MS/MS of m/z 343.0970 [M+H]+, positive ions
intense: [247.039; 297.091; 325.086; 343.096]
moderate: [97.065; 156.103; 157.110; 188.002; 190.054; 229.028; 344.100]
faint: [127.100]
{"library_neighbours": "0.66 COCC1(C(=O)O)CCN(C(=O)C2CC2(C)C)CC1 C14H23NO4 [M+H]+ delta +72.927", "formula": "C14H18N2O6S", "fragments": "325.086 C14H17N2O5S+, 297.091 C13H17N2O4S+, 247.039 C8H11N2O5S+, 229.028 C8H9N2O4S+, 188.002 C6H6NO4S+, 157.110 C8H15NO2+, 156.103 C8H14NO2+, 97.065 C6H9O+", "name": "5-{1,9-dioxa-4-azaspiro[5.5]undecane-4-sulfonyl}pyridine-2-carboxylic acid", "smiles": "O=C(O)c1ccc(S(=O)(=O)N2CCOC3(CCOCC3)C2)cn1", "instrument": "Bruker timsTOF Pro 2", "collision_energy": "20 eV", "ccs": "181.4"}
